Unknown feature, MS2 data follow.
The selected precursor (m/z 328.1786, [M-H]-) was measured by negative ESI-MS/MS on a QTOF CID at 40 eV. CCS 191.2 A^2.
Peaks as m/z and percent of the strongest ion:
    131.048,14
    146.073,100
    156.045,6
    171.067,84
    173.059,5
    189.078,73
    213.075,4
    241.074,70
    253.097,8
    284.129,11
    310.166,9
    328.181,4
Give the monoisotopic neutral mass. 329.1852
Precursor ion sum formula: C17H22N5O2-
Which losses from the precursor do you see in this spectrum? H2O (water) to 310.166
Molecular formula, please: C17H23N5O2
Canonical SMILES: CC(C)CC1C(=O)NCCN1C(=O)c1cc(-c2ccn(C)c2)[nH]n1
